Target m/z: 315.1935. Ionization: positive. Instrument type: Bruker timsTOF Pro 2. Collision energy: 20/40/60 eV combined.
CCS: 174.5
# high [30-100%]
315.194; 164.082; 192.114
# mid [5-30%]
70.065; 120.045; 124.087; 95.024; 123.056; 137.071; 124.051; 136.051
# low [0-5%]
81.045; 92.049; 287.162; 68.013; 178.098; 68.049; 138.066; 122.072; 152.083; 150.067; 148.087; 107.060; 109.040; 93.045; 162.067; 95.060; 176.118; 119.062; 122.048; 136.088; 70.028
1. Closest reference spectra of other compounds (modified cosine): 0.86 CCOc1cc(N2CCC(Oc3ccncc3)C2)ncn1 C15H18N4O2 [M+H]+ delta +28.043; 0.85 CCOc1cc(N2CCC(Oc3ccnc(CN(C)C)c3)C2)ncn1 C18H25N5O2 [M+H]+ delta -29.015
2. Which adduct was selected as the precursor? [M+H]+
3. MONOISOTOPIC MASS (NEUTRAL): 314.1855
4. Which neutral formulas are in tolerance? C16H22N6O (+2.3 ppm), C14H27N4O2P (-3.0 ppm), C16H30N2S2 (+3.8 ppm), C11H22F4N6 (+6.4 ppm); 24 CHNOPSFCl formulas within 10 ppm
5. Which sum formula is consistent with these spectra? C16H22N6O
6. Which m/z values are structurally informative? 70.065 = pyrrolinium (proline/pyrrolidine immonium)
7. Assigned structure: CCOc1cc(N2CCC(N(C)Cc3ncccn3)C2)ncn1
